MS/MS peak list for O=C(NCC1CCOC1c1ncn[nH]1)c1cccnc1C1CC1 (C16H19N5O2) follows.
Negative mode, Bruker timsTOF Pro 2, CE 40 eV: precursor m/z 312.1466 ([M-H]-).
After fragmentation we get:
96.020	9	C3H2N3O-
108.057	100	C5H6N3-
120.055	4
120.057	5	C6H6N3-
138.068	11	C6H8N3O-
161.071	23	C9H9N2O-
312.147	5	C16H18N5O2-
